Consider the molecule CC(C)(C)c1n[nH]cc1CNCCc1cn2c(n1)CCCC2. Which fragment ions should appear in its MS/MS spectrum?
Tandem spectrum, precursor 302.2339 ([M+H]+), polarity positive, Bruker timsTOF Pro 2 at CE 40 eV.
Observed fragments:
high: [122.0844,137.1080,149.1080,166.1346]
mid: [95.0606]
low: [83.0606,107.0607,109.0760]
CCS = 177.5
